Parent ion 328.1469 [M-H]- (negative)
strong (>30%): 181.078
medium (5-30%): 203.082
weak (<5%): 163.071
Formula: C18H20FN3O2
Fragments: 203.082 C11H11N2O2-, 181.078 C9H10FN2O-
Rdbe: 10
Smiles: Cc1ccc(CNC(=O)NCC(=O)Nc2ccc(F)cc2C)cc1
Instrument: Bruker timsTOF Pro 2
Collision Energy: 20 eV
Ccs: 188.1
